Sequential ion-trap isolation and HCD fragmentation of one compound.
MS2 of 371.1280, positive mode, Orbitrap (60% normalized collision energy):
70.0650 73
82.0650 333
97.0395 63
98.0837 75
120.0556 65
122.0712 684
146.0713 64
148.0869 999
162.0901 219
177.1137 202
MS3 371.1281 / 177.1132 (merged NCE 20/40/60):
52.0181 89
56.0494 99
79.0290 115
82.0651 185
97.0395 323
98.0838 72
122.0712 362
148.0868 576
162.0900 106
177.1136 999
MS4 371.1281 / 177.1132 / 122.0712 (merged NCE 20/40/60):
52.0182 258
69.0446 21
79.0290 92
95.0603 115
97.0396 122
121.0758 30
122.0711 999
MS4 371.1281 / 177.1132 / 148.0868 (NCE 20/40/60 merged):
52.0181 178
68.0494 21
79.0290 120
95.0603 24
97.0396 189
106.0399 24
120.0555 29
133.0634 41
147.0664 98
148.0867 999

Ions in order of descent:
C17H19N6O2S+, minus C8H6N2O2S gives C9H13N4+, minus C3H5N gives C6H8N3+
C17H19N6O2S+, minus C8H6N2O2S gives C9H13N4+, minus CH3N gives C8H10N3+
1. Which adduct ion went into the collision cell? [M+H]+
2. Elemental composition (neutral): C17H18N6O2S
3. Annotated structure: O=C(CN1CCN(c2cnccn2)CC1)Nc1nc(-c2ccco2)cs1
